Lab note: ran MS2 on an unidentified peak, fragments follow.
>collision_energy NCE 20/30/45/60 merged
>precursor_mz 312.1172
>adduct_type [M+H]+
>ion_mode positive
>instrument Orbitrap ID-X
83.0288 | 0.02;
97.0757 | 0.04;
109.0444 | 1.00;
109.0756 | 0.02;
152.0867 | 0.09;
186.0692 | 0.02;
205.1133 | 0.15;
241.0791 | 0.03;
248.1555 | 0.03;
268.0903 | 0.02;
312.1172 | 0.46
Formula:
C14H18FN3O2S
What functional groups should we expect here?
sulfonamide, benzene ring, pyrazole, aryl fluoride
Assigned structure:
Cc1cc(C)n(CCNS(=O)(=O)Cc2cccc(F)c2)n1
